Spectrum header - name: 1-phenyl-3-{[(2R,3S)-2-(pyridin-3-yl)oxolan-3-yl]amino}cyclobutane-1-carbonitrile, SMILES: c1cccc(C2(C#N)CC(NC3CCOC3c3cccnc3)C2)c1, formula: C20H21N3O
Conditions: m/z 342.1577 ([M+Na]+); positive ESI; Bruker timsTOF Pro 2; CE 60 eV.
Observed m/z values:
[145.0403 [100](C8H5N2O+)  144.0562 [4]  142.1233 [3]  140.1076 [2]  122.0609 [7](C7H8NO+)  117.0452 [31](C7H5N2+)  96.0815 [3](C6H10N+)  94.0653 [4](C6H8N+)  90.0341 [7](C6H4N+)]
CCS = 180.3
